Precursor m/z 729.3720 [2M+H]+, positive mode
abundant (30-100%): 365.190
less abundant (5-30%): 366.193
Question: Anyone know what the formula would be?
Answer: C19H28N2O3S
Question: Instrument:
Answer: Bruker timsTOF Pro 2
Question: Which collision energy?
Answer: 20 eV
Question: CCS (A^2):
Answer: 262.0
